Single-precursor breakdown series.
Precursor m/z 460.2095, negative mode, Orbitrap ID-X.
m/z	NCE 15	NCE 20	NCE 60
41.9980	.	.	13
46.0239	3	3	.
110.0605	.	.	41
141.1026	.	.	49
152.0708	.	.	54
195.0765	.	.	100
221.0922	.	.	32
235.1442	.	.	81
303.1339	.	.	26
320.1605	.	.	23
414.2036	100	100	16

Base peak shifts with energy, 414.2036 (C22H28N3O5-) first, then 195.0765 (C9H11N2O3-) at the top of the ramp.
Adduct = [M+HCOO]-
Fragments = 414.2036 C22H28N3O5-; 320.1605 C16H22N3O4-; 303.1339 C16H19N2O4-; 235.1442 C13H19N2O2-; 221.0922 C11H13N2O3-; 195.0765 C9H11N2O3-; 152.0708 C8H10NO2-; 141.1026 C7H13N2O-
Formula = C22H29N3O5
Smiles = COC(=O)c1c(C)[nH]c(C(=O)N2CCC(CC(=O)NCc3ccc(C)o3)CC2)c1C
